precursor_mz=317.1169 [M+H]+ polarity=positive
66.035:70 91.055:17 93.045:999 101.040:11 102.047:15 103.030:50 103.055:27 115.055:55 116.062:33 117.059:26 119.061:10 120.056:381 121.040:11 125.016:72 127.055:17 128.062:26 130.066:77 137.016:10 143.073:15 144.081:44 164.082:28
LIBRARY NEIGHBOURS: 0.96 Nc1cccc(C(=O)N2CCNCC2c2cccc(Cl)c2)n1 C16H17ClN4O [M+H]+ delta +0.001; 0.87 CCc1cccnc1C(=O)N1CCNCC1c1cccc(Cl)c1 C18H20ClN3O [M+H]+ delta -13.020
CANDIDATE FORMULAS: C16H17ClN4O (+1.7 ppm), C14H13FN6O2 (+3.9 ppm), C16H19F3OS (-3.9 ppm), C11H19F3N2O3S (+8.8 ppm); 61 CHNOPSFCl formulas within 10 ppm
FORMULA: C16H17ClN4O
SMILES: Nc1cccc(C(=O)N2CCNCC2c2ccccc2Cl)n1
NAME: 6-[2-(2-chlorophenyl)piperazine-1-carbonyl]pyridin-2-amine
INSTRUMENT: Bruker timsTOF Pro 2
COLLISION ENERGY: 60 eV
CCS: 172.9
